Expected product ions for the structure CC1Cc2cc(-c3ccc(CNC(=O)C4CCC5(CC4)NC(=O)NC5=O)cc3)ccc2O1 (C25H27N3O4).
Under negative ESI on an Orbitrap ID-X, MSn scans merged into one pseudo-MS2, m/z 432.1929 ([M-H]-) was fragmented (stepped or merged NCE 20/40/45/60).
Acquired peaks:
41.998 = 48 "CNO-"; 61.988 = 10; 89.040 = 5 "C7H5-"; 94.029 = 5 "C5H4NO-"; 95.013 = 7 "C5H3O2-"; 137.041 = 27; 138.019 = 5; 139.003 = 12; 149.072 = 30 "C8H9N2O-"; 167.082 = 17 "C8H11N2O2-"; 193.062 = 24 "C9H9N2O3-"; 432.193 = 100 "C25H26N3O4-"
